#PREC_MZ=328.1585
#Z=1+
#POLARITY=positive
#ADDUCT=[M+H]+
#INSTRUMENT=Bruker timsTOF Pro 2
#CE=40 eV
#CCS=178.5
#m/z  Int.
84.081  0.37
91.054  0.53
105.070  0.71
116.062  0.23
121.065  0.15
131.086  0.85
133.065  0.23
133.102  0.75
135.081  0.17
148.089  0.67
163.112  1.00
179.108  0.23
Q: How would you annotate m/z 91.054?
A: C7H7+
Q: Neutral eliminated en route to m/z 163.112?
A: C5H11NO3S
Q: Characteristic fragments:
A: 91.054 = benzyl/tropylium
Q: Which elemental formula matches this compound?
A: C16H25NO4S
Q: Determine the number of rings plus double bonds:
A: 5
Q: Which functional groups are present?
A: methoxy; sulfonamide; benzene ring
Q: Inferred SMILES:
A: COc1cc(C)c(S(=O)(=O)NCC2CCCO2)cc1C(C)C
